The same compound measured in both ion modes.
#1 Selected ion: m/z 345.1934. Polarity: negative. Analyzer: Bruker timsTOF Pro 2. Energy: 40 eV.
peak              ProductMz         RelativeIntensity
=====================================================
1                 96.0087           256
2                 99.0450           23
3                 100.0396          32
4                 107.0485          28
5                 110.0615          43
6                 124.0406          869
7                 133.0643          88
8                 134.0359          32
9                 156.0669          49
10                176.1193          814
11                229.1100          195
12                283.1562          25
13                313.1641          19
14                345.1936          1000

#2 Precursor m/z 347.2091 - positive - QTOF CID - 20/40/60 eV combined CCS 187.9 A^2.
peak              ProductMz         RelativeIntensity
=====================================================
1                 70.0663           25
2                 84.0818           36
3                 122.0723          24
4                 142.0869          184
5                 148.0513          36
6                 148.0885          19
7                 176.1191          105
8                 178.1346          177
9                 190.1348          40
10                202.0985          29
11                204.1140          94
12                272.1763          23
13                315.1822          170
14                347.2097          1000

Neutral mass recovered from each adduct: 346.2007 from 345.1934 as [M-H]-, 346.2018 from 347.2091 as [M+H]+.
Composition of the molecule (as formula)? C18H26N4O3
Determine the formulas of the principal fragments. from the [M-H]- precursor, 229.1100 C12H13N4O-, 176.1193 C10H14N3-, 156.0669 C7H10NO3-, 124.0406 C6H6NO2-, 110.0615 C6H8NO-
What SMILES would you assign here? COC(=O)N1CCCC(C(=O)Nc2ccc(N3CCCCC3)nc2)C1
Which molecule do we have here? methyl 3-{[6-(piperidin-1-yl)pyridin-3-yl]carbamoyl}piperidine-1-carboxylate
